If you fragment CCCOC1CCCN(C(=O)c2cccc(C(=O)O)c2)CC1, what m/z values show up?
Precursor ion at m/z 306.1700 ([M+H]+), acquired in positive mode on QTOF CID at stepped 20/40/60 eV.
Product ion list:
149.0241 100 C8H5O3+
246.1130 55 C14H16NO3+
121.0288 30 C7H5O2+
306.1706 9 C17H24NO4+
65.0389 6 C5H5+
93.0338 4 C6H5O+
192.0664 3 C10H10NO3+
Ion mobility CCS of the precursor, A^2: 171.5
